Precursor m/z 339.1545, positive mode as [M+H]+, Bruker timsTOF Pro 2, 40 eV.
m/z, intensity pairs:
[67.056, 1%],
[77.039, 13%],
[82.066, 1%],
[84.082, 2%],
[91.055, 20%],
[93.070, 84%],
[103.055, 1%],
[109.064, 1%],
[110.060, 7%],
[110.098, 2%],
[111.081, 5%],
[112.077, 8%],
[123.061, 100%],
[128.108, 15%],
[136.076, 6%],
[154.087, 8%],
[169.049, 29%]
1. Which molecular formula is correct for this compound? C17H23FN2O2S
2. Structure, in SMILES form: C1(O)CC2CCC(C1)N2C(=O)NCc1ccc(F)cc1CSC
